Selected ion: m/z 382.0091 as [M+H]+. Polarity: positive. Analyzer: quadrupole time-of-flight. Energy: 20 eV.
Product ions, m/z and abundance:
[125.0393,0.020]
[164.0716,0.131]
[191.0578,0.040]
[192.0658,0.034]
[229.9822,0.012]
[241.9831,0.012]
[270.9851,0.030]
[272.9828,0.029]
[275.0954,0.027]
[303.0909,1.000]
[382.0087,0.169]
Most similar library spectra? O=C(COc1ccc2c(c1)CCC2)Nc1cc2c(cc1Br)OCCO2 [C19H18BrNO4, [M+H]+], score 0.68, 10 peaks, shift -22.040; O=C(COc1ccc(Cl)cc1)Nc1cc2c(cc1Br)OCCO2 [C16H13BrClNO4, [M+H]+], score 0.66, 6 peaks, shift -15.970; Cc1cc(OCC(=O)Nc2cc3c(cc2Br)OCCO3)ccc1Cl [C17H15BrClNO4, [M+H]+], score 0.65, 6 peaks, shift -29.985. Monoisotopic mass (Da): 381.0012. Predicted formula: C16H13BrFNO4. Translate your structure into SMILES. O=C(COc1ccccc1F)Nc1cc2c(cc1Br)OCCO2. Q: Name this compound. N-(7-bromo-2,3-dihydro-1,4-benzodioxin-6-yl)-2-(2-fluorophenoxy)acetamide.
